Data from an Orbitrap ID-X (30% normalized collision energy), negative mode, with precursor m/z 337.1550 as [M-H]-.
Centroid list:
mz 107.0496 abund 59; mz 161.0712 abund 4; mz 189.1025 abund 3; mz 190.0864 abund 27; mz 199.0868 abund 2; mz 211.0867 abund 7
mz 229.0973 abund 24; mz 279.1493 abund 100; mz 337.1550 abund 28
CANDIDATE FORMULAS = C16H26F3O2P (+0.1 ppm), C20H22N2O3 (-2.3 ppm), C13H27N2O6P (+4.7 ppm); 23 CHNOPSFCl formulas within 5 ppm
FORMULA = C20H22N2O3
PRECURSOR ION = C20H21N2O3-
FRAGMENTS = 279.1493 C18H19N2O-; 229.0973 C13H13N2O2-; 211.0867 C13H11N2O-; 161.0712 C9H9N2O-; 107.0496 C7H7O-
SMILES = Cc1ccc(NC(=O)COc2ccccc2C)cc1NC(=O)C1CC1
